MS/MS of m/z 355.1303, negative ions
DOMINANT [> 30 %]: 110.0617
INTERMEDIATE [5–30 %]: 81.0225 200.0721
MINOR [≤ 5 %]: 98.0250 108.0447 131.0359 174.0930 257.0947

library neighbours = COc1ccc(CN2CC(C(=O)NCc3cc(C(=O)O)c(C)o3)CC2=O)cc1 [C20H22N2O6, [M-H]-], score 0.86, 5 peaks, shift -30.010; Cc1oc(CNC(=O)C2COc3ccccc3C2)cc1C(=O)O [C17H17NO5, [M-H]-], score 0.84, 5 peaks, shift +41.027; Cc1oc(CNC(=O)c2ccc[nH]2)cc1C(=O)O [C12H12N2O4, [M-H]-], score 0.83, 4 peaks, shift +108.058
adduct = [M-H]-
neutral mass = 356.1372
candidate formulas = C19H20N2O5 (+1.0 ppm), C13H29N2O3PS2 (+5.2 ppm), C10H19F3N8OS (+5.9 ppm), C12H20F4N6S (-8.6 ppm); 84 CHNOPSFCl formulas within 10 ppm
formula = C19H20N2O5
fragments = 200.0721 C12H10NO2-, 174.0930 C11H12NO-, 110.0617 C6H8NO-
smiles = Cc1oc(CNC(=O)Cc2ccc(N3CCCC3=O)cc2)cc1C(=O)O
instrument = Bruker timsTOF Pro 2
collision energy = 40 eV
ccs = 179.3
